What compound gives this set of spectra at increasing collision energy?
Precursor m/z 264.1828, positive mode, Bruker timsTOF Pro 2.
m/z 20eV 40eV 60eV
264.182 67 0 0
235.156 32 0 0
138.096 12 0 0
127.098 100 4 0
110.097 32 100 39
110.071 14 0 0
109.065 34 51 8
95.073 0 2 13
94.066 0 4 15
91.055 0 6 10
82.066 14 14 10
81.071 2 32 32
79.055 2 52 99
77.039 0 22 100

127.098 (C5H11N4+) dominates at low energy and 77.039 (C6H5+) at high energy.
Q: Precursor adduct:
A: [M+H]+
Q: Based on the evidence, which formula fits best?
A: C13H21N5O
Q: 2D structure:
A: CCn1cc(CNC(=O)C2NCC23CCCC3)nn1
